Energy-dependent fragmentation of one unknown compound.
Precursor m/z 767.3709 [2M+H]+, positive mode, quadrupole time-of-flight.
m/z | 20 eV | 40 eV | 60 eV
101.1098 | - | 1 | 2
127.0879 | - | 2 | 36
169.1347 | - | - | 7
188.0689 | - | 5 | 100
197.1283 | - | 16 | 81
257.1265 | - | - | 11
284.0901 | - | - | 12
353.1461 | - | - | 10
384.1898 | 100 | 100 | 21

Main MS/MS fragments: 384.1898 C19H25F3N3O2+; 257.1265 C13H16F3N2+; 197.1283 C10H17N2O2+; 127.0879 C6H11N2O+. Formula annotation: C19H24F3N3O2. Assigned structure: C1CNC(C)CN1C(=O)C1CCC(=O)N(C)C1c1ccc(C(F)(F)F)cc1.
